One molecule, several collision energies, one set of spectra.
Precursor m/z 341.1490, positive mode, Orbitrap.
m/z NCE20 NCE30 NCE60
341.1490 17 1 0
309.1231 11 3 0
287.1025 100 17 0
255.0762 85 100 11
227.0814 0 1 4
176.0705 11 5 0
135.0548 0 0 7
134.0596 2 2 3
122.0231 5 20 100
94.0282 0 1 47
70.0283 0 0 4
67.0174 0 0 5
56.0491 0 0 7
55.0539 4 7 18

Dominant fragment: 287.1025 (C15H15N2O4+) at low energy, 122.0231 (C6H4NO2+) at high energy.
Adduct: [M+H]+
Fragments: 309.1231 C18H17N2O3+; 287.1025 C15H15N2O4+; 255.0762 C14H11N2O3+; 176.0705 C10H10NO2+; 122.0231 C6H4NO2+; 94.0282 C5H4NO+; 55.0539 C4H7+
Formula: C19H20N2O4
Smiles: COC(=O)c1ccccc1N(C)C(=O)c1ccnc(OCC2CC2)c1
